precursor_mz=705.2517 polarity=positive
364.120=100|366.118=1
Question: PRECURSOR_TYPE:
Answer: [2M+Na]+
Question: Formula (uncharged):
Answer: C17H19N5OS
Question: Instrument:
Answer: Bruker timsTOF Pro 2
Question: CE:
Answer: 20 eV
Question: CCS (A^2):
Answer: 256.7
